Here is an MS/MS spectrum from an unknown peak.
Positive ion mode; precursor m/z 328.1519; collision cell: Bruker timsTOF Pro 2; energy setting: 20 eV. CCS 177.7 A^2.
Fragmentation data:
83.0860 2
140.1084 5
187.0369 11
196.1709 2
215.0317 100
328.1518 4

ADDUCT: [M+H]+
FORMULA: C15H25N3OS2
SMILES: Cc1nnc(SC(C(=O)N(C)C2CCCCC2)C(C)C)s1
NAME: N-cyclohexyl-N,3-dimethyl-2-[(5-methyl-1,3,4-thiadiazol-2-yl)sulfanyl]butanamide
